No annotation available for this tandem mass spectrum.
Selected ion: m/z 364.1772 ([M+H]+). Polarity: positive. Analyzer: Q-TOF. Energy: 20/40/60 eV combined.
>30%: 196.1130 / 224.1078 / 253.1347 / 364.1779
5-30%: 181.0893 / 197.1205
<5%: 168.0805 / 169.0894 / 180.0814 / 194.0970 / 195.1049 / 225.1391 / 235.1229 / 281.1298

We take [M+H]+, so the intact neutral weighs 364.1772 - 1.0073 = 363.1699 Da.
Taking C20H21N5O2 from the 57 candidates at 10 ppm (+1.1 ppm error, RDBE 13).
Assigned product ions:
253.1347 C16H17N2O+, loss of C4H5N3O
224.1078 C15H14NO+, loss of C5H8N4O
197.1205 C14H15N+, loss of C6H7N4O2
196.1130 C14H14N+, loss of C6H8N4O2
181.0893 C13H11N+, loss of C7H11N4O2
Cleavage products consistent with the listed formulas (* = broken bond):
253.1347 *CNC(=O)c1c2c(nc3ccc(C)cc13)CCCC2
224.1078 *C(=O)c1c2c(nc3ccc(C)cc13)CCCC2
197.1205 *c1c2c(nc3ccc(C)cc13)CCCC2
196.1130 *c1c2c(nc3ccc(C)cc13)CCCC2
Formula C20H21N5O2 - structure Cc1ccc2nc3c(c(C(=O)NCC(=O)Nc4cn[nH]c4)c2c1)CCCC3.
